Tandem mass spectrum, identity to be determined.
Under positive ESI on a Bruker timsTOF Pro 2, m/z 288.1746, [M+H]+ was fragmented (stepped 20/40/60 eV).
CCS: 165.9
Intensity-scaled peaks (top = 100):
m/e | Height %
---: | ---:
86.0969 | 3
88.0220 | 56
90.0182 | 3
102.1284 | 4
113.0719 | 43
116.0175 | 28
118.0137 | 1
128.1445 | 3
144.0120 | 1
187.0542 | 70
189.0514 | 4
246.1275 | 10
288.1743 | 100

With [M+H]+ as the ion type, we get M = 288.1746 - 1.0073 = 287.1673.
Exam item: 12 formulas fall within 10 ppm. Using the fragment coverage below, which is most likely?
C13H25N3O2S +2.0 ppm, 60%
C10H23F2N3O4 +5.8 ppm, 35%
C15H26ClNO2 +7.4 ppm, 9%
C13H22FN3O3 +9.8 ppm, 28%
With C13H25N3O2S, the peak at m/z 88.0220 becomes C3H6NS+; with C10H23F2N3O4 it stays unassigned.
The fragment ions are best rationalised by C13H25N3O2S (delta +2.0 ppm, RDBE 3).
Working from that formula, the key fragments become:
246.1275 C10H20N3O2S+, loss of propene (C3H6)
187.0542 C7H11N2O2S+, loss of C6H15N
116.0175 C4H6NOS+, loss of C9H20N2O
113.0719 C5H9N2O+, loss of C8H17NOS
102.1284 C6H16N+, loss of C7H10N2O2S
88.0220 C3H6NS+, loss of C10H20N2O2
Substructure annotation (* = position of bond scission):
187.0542 *CCNC(=O)CN1CSCC1=O
116.0175 *CN1CSCC1=O
102.1284 *N(C(C)C)C(C)C
Final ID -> CC(C)N(CCNC(=O)CN1CSCC1=O)C(C)C | C13H25N3O2S
